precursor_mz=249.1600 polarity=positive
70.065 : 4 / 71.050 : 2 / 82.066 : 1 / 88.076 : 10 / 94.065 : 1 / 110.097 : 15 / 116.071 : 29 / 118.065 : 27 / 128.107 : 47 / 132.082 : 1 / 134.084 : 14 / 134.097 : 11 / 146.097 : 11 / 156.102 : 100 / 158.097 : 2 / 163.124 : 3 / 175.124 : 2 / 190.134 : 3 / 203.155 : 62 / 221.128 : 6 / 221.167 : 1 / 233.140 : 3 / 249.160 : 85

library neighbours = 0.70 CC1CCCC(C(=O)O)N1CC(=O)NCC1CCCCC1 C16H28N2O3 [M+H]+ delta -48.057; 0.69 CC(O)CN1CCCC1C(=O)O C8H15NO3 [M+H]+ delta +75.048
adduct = [M+H]+
candidate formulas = C14H20N2O2 (+1.0 ppm), C7H20N8S (-1.8 ppm), C11H21FN2O3 (-3.6 ppm), C9H21ClN6 (+4.4 ppm), C12H25O3P (-5.7 ppm); 7 CHNOPSFCl formulas within 10 ppm
formula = C14H20N2O2
smiles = CCC(C(=O)O)N1CCC(Nc2ccccc2)C1
name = 2-[3-(phenylamino)pyrrolidin-1-yl]butanoic acid
instrument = Bruker timsTOF Pro 2
collision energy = 20 eV
ccs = 157.5
